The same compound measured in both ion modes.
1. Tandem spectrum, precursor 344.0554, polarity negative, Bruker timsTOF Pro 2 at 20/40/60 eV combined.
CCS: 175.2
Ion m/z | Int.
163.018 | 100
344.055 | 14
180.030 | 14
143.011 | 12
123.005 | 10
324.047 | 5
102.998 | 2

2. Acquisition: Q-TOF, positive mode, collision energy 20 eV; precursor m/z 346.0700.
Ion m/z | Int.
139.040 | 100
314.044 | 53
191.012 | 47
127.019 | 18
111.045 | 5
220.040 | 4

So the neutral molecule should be 345.0627 from 344.0554 as [M-H]-; 345.0627 from 346.0700 as [M+H]+.
FORMULA	C15H11F4NO4
FRAGMENTS	from the [M+H]+ precursor, 314.044 C14H8F4NO3+
SMILES	FC(F)(F)c1cc(F)ccc1C(=O)NCc1ccc(C(=O)OC)o1
NAME	methyl 5-({[4-fluoro-2-(trifluoromethyl)phenyl]formamido}methyl)furan-2-carboxylate
